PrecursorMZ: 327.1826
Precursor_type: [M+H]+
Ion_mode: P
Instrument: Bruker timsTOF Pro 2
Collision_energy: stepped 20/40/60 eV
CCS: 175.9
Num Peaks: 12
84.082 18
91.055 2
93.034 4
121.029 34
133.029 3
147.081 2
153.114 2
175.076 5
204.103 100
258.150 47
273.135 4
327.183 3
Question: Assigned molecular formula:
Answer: C18H22N4O2
Question: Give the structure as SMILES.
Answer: O=C(c1ccccc1OCC1CC1)N1CCCC1Cn1cncn1
